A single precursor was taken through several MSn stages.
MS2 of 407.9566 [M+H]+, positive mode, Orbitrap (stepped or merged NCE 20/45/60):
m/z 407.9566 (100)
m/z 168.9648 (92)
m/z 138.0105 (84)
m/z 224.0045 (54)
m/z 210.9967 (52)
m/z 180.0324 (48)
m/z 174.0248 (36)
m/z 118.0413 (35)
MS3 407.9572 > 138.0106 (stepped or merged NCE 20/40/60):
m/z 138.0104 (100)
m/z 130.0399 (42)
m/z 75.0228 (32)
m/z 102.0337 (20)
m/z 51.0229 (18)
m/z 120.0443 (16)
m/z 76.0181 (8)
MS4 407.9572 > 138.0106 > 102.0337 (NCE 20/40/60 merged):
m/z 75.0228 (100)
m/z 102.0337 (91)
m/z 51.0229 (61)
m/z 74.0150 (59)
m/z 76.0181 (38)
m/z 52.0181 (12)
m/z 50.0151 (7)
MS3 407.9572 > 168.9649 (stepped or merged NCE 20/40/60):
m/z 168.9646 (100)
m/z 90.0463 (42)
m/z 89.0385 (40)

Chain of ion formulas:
C16H12BrClN3OS+ -(C9H6ClN3OS)-> C7H6Br+
1. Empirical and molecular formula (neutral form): C16H11BrClN3OS
2. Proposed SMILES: O=C(CSc1n[nH]c(-c2ccccc2Cl)n1)c1ccc(Br)cc1
